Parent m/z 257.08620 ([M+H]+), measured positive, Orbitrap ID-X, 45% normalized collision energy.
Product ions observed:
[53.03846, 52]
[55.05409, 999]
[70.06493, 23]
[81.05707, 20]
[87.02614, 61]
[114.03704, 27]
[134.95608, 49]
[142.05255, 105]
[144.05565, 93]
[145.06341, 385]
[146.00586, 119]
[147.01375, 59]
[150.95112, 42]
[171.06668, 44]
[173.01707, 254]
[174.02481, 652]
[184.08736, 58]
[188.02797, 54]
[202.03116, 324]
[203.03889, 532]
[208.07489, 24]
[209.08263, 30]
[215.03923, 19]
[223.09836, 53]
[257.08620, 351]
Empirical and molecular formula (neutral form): C13H12N4S. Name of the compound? Rbin-1. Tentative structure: C=C(C)CSc1nnc2c(n1)[nH]c1ccccc12.
